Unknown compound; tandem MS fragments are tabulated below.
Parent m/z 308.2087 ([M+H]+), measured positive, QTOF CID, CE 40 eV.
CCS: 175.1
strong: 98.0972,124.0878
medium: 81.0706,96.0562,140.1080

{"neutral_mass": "307.2008", "precursor_ion": "C15H26N5O2+", "formula": "C15H25N5O2", "groups": "amide", "smiles": "CCn1nc(C)c(CNC(=O)C(CC2CCC2)NC(C)=O)n1"}
